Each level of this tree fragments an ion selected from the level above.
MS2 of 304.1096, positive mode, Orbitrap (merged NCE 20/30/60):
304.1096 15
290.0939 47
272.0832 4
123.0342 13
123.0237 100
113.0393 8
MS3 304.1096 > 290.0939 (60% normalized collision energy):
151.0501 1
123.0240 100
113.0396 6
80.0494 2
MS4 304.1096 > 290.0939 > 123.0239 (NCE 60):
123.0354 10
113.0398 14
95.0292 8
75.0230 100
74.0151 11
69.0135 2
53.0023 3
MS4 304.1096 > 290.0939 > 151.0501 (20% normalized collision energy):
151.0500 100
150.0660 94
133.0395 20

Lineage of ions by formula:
C15H15FN3O3+ -(CH2)-> C14H13FN3O3+ -(C7H9N3O2)-> C7H4FO+
C15H15FN3O3+ -(CH2)-> C14H13FN3O3+ -(C7H6FNO)-> C7H7N2O2+
Q: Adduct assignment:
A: [M+H]+
Q: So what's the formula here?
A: C15H14FN3O3
Q: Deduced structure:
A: COC(=O)c1n[nH]c2c1CN(C(=O)c1ccccc1F)CC2
